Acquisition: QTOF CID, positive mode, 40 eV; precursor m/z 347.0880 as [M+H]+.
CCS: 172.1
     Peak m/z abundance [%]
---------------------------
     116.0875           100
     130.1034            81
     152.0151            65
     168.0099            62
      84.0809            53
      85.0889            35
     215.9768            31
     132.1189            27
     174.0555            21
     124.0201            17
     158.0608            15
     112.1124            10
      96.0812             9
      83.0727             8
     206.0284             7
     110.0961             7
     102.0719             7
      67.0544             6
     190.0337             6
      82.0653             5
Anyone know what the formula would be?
C14H16F2N2O4S
Translate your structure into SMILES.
O=c1[nH]c2cc(F)c(S(=O)(=O)N3CCCC(CCF)C3)cc2o1
